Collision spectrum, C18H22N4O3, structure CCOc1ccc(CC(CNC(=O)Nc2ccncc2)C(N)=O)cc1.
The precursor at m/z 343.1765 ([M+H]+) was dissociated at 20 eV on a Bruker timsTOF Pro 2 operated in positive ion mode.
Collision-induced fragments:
[95.061, 3] [C5H7N2+]
[121.040, 41] [C6H5N2O+]
[135.081, 7] [C9H11O+]
[177.091, 21] [C11H13O2+]
[206.118, 46] [C12H16NO2+]
[223.145, 100] [C12H19N2O2+]
[343.178, 4] [C18H23N4O3+]
Ion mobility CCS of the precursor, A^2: 192.3
